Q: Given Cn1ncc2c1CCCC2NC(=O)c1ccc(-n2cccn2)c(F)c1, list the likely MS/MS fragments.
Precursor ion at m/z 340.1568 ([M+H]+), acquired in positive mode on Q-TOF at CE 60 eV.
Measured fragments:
93.058; 21 | 94.065; 38 | 116.050; 25 | 134.040; 29 | 135.092; 100 | 161.051; 28 | 163.067; 25 | 189.046; 22
CCS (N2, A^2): 188.7
